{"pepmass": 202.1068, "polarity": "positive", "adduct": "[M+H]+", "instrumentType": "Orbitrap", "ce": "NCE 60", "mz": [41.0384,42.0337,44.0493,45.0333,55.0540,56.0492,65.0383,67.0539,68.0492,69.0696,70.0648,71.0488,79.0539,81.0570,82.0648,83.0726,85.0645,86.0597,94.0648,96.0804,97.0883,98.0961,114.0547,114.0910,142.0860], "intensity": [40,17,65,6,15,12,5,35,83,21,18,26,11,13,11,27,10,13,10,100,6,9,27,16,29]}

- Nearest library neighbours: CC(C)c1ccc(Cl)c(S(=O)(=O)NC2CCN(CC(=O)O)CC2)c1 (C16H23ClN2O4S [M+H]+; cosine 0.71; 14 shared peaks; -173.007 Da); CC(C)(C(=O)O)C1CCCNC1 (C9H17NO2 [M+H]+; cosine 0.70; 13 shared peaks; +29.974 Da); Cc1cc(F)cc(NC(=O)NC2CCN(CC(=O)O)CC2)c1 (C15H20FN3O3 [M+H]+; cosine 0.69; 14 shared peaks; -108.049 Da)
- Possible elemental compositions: C9H15NO4 (-2.9 ppm), C10H16FNS (+3.9 ppm)
- What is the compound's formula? C9H15NO4
- Functional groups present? carboxylic acid; lactam; methoxy
- Any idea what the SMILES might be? COC1CCCCN(CC(=O)O)C1=O
